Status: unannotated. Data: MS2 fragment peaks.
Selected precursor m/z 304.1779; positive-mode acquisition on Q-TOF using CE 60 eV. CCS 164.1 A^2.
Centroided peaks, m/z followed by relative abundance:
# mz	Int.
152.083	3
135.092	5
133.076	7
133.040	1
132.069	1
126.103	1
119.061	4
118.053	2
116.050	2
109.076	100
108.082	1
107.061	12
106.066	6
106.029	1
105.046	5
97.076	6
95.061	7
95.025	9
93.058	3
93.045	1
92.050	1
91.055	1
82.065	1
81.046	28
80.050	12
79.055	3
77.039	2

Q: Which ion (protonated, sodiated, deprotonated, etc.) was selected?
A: [M+H]+
Q: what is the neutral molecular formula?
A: C15H21N5O2
Q: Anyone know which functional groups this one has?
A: amide, pyrazole
Q: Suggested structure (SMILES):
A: Cc1cc(CNC(=O)C2CCCOC2c2ccn[nH]2)n(C)n1
